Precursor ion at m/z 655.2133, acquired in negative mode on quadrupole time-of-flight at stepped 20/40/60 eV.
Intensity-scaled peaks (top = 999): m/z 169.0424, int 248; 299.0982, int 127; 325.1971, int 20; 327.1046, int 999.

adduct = [2M-H]-
neutral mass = 328.1106
formula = C15H16N6OS
precursor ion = C30H31N12O2S2-
fragments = 327.1046 C15H15N6OS-
smiles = CCCc1ncc(C(=O)NCc2ccc(-c3nnn[nH]3)cc2)s1
name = 2-propyl-N-{[4-(1H-1,2,3,4-tetrazol-5-yl)phenyl]methyl}-1,3-thiazole-5-carboxamide
